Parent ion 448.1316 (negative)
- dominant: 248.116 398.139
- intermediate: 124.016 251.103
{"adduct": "[M+Cl]-", "formula": "C18H27N3O6S", "groups": "amide; methoxy; tertiary amine; sulfonamide; benzene ring; morpholine", "smiles": "O(C)c1ccc(S(=O)(=O)N2CCOCC2)cc1C(=O)NCCN1CCOCC1", "instrument": "Orbitrap ID-X", "collision_energy": "merged NCE 15/20/60"}
